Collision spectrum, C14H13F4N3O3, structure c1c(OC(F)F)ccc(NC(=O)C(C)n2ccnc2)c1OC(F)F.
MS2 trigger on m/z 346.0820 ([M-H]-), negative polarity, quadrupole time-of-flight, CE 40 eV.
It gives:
{"peaks": [[174.0378, 100], [154.0306, 10], [296.0852, 10], [164.0151, 9], [116.0140, 8], [184.0212, 5], [106.0292, 4], [136.0207, 3]]}
